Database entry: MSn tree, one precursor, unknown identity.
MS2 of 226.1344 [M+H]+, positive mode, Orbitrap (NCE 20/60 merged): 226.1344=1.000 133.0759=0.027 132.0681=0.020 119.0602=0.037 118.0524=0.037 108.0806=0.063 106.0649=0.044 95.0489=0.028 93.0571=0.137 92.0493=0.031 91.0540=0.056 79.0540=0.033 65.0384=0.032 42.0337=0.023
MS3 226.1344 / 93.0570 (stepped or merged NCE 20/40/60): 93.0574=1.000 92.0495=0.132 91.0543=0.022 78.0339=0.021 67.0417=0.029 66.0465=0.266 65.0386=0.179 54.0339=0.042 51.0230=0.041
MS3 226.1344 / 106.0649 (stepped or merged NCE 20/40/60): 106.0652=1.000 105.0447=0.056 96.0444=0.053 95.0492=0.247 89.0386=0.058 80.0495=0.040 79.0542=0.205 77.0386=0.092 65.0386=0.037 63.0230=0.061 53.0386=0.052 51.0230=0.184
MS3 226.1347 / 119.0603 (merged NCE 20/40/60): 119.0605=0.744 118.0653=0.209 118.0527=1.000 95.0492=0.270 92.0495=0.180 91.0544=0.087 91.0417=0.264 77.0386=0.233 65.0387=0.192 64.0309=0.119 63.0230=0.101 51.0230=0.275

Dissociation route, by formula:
C14H16N3+, minus C8H9N2 gives C6H7N+
C14H16N3+, minus C7H9N gives C7H7N2+
Question: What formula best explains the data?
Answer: C14H15N3
Question: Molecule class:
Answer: Benzenoids > Benzene and substituted derivatives > Aniline and substituted anilines
Question: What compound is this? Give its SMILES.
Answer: Cc1cc(C2CC2)nc(Nc2ccccc2)n1
Question: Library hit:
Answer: Cyprodinil
